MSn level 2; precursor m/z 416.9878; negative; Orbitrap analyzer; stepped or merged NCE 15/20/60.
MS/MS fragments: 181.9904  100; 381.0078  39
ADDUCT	[M+Cl]-
CANDIDATE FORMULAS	C17H5ClF2N6O (+0.7 ppm), C13H10ClF3N2O6 (+1.2 ppm), C16H12ClFN2O4S (-1.7 ppm); 106 CHNOPSFCl formulas within 5 ppm
FORMULA	C16H12ClFN2O4S
RDBE	11
GROUPS	amide; lactam; sulfonamide; benzene ring; aryl fluoride; aryl chloride
SMILES	CC(C(=O)Nc1ccc(F)c(Cl)c1)N1C(=O)c2ccccc2S1(=O)=O
